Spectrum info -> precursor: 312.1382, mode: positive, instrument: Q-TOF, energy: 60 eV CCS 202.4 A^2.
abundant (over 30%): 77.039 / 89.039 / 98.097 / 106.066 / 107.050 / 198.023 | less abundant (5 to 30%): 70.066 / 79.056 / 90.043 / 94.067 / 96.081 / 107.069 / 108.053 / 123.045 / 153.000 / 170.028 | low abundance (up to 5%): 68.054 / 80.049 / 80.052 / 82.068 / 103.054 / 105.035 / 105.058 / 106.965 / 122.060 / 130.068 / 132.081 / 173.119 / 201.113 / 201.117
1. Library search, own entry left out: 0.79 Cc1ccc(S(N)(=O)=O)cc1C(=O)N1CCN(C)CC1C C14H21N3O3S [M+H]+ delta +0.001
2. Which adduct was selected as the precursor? [M+H]+
3. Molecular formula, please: C14H21N3O3S
4. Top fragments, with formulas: 198.023 C8H8NO3S+; 106.066 C7H8N+; 98.097 C6H12N+; 96.081 C6H10N+; 89.039 C7H5+; 79.056 C6H7+; 77.039 C6H5+; 70.066 C4H8N+
5. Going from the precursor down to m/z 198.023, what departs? C6H14N2
6. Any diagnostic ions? 77.039 = phenyl
7. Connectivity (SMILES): Cc1ccc(S(N)(=O)=O)cc1C(=O)NC1CCCN(C)C1
